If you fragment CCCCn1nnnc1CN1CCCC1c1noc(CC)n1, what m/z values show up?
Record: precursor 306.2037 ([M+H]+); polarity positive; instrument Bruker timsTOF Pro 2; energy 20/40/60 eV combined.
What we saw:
'180.114' '1.000' "C9H14N3O+"
'208.157' '0.085' "C10H18N5+"
'111.093' '0.081' "C6H11N2+"
'70.066' '0.047' "C4H8N+"
'124.088' '0.046' "C6H10N3+"
